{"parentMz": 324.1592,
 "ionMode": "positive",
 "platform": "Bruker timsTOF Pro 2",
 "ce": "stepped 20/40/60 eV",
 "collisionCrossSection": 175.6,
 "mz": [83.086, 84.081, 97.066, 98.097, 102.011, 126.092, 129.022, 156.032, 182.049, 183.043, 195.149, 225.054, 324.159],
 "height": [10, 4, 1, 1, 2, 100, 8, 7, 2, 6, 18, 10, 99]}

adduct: [M+H]+
formula: C15H22ClN5O
smiles: CC1CCN(C(=O)N2CCN(c3ncncc3Cl)CC2)CC1
name: 5-chloro-4-[4-(4-methylpiperidine-1-carbonyl)piperazin-1-yl]pyrimidine
